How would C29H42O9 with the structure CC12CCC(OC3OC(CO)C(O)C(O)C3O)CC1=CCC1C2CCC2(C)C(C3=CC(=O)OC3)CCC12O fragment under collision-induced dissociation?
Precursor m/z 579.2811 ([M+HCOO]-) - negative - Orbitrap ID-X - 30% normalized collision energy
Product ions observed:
m/z            rel. int. %
-----------------------------
44.9978        100
59.0135        51
71.0135        34
89.0241        65
101.0241       30
113.0242       19
119.0347       29
143.0348       5
161.0455       5
179.0558       8
